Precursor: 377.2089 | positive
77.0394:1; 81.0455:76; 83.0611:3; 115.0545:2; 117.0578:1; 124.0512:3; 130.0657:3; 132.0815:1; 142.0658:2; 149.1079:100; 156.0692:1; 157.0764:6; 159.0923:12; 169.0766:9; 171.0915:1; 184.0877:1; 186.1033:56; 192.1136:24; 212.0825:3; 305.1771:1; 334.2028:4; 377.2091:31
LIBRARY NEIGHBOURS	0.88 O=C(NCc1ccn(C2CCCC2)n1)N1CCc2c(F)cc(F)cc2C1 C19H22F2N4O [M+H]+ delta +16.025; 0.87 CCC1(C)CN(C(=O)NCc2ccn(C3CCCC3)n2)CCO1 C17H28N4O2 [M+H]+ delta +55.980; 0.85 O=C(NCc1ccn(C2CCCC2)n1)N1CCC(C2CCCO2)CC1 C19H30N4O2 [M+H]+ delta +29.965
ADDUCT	[M+H]+
CANDIDATE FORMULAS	C18H33O6P (+0.4 ppm), C21H24N6O (+1.2 ppm), C21H32N2S2 (+2.5 ppm), C20H29ClN4O (-3.6 ppm), C19H34Cl2N2O (-8.5 ppm); 61 CHNOPSFCl formulas within 10 ppm
FORMULA	C21H24N6O
FRAGMENTS	186.1033 C11H12N3+, 149.1079 C9H13N2+, 81.0455 C4H5N2+
NAME	N-[(1-cyclopentyl-1H-pyrazol-3-yl)methyl]-1-phenyl-1H,4H,5H,6H-pyrrolo[3,4-c]pyrazole-5-carboxamide
SMILES	O=C(NCc1ccn(C2CCCC2)n1)N1Cc2cnn(-c3ccccc3)c2C1
INSTRUMENT	Bruker timsTOF Pro 2
COLLISION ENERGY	20/40/60 eV combined
CCS	199.4
